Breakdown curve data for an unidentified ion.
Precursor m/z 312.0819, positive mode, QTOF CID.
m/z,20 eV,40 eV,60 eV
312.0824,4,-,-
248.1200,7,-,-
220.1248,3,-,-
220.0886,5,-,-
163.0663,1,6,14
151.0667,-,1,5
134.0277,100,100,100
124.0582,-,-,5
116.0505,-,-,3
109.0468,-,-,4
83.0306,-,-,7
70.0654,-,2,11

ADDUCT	[M+H]+
FRAGMENTS	163.0663 C9H8FN2+; 134.0277 C4H8NO2S+; 70.0654 C4H8N+
FORMULA	C13H14FN3O3S
SMILES	Cc1ccc(-c2noc(CN3CCCS3(=O)=O)n2)c(F)c1
NAME	2-{[3-(2-fluoro-4-methylphenyl)-1,2,4-oxadiazol-5-yl]methyl}-1lambda6,2-thiazolidine-1,1-dione
